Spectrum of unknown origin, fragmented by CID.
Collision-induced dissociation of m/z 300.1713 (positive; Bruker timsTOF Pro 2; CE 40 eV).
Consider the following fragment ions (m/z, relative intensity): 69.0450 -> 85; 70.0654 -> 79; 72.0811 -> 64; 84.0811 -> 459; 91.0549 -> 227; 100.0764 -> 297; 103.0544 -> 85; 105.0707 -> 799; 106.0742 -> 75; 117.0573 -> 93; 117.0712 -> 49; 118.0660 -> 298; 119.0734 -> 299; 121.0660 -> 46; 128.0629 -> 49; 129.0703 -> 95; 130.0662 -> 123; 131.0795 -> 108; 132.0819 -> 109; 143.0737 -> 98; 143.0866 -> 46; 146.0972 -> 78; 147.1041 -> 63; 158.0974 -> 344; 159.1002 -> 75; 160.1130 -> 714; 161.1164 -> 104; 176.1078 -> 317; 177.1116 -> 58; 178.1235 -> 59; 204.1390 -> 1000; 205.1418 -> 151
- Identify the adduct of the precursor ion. [M+H]+
- Neutral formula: C17H21N3O2
- What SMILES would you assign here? CC1CN(C(=O)C(C)n2ccnc2)CC(c2ccccc2)O1
